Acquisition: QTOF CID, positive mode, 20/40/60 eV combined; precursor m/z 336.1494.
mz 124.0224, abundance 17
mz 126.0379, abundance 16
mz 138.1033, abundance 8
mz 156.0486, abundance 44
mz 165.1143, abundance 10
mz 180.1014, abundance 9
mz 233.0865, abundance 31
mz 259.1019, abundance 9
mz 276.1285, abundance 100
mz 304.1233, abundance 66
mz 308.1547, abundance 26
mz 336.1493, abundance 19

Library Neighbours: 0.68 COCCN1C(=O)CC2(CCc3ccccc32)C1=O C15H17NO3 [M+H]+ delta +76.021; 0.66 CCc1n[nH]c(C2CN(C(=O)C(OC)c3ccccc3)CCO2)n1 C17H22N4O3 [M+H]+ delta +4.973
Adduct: [M+H]+
Candidate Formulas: C13H15F2N9 (+0.8 ppm), C15H21N5O2S (+1.6 ppm), C9H23F2N5O4S (-5.2 ppm), C11H23F2NO8 (+8.8 ppm); 47 CHNOPSFCl formulas within 10 ppm
Formula: C15H21N5O2S
Fragments: 304.1233 C14H18N5OS+, 276.1285 C13H18N5S+, 156.0486 C7H10NOS+
Smiles: COC(C)c1nc(CN2CCN(c3cnn(C)c3)C(=O)C2)cs1
